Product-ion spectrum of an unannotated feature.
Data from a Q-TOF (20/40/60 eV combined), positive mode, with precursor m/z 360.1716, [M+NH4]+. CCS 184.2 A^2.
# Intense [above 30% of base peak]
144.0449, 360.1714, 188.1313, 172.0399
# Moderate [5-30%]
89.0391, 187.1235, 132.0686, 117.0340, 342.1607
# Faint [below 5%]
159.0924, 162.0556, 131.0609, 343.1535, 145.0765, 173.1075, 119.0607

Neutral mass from [M+NH4]+: 360.1716 - 18.0338 = 342.1378 Da.
Mass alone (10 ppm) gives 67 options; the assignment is C19H19FN2O3, error -0.6 ppm, RDBE 11.
Proposed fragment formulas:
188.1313 C12H16N2+, loss of C7H7FNO3
187.1235 C12H15N2+, loss of C7H8FNO3
144.0449 C9H6NO+, loss of C10H17FN2O2
117.0340 C8H5O+, loss of C11H18FN3O2
89.0391 C7H5+, loss of C12H18FN3O3
Bond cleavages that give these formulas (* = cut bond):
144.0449 *C(=O)N(*)Cc1ccc(C)cc1
89.0391 *c1ccc(C)cc1
We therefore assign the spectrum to Cc1ccc(CN2CCC(NC(=O)c3ccc(O)cc3F)C2=O)cc1, a compound of formula C19H19FN2O3.
